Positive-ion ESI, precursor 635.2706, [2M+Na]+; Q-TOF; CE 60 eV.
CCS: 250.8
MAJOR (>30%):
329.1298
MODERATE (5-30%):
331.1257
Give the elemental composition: C16H22N2O2S. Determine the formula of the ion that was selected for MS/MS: C32H44N4NaO4S2+.
